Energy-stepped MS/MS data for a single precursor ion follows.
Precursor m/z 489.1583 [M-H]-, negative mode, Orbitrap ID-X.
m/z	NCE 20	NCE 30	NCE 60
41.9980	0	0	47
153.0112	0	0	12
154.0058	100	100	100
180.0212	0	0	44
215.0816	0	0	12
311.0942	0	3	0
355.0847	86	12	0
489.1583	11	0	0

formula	C28H27ClN2O4
smiles	C1(N(CCc2ccc(OC)cc2)C(=O)c2ccc(Cl)cc2)CC(=O)N(c2ccc(CC)cc2)C1=O
